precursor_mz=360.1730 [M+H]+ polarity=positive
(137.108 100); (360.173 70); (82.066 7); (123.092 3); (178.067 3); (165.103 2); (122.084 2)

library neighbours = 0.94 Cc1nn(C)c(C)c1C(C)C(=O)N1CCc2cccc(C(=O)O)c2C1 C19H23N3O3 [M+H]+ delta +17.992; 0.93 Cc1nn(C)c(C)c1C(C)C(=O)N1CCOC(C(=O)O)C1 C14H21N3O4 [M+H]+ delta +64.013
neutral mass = 359.1645
formula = C19H22FN3O3
fragments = 82.066 C5H8N+
smiles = Cc1nn(C)c(C)c1C(C)C(=O)N1CCc2c(F)ccc(C(=O)O)c2C1
instrument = Bruker timsTOF Pro 2
collision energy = stepped 20/40/60 eV
